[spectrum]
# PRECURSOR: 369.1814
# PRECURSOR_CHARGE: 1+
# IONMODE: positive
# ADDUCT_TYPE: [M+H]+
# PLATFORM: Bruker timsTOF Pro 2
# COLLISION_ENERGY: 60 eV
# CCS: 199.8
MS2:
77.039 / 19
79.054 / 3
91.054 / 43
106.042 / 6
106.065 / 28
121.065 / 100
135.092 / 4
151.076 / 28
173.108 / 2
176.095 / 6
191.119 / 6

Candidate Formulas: C21H24N2O4 (+1.4 ppm), C11H23ClF2N10 (-6.1 ppm), C19H23F3N2O2 (+8.0 ppm), C16H22F2N6O2 (-8.4 ppm), C17H20N8O2 (+8.7 ppm); 71 CHNOPSFCl formulas within 10 ppm
Formula: C21H24N2O4
Fragments: 191.119 C11H15N2O+, 176.095 C10H12N2O+, 151.076 C9H11O2+, 121.065 C8H9O+, 106.065 C7H8N+, 106.042 C7H6O+, 91.054 C7H7+, 77.039 C6H5+
Diagnostic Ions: 121.065 = methoxybenzyl, 91.054 = benzyl/tropylium, 77.039 = phenyl
Groups: amide, lactam, methoxy, benzene ring
Smiles: COc1cc(OC)ccc1CC(=O)Nc1ccc(N2CCCC2=O)c(C)c1
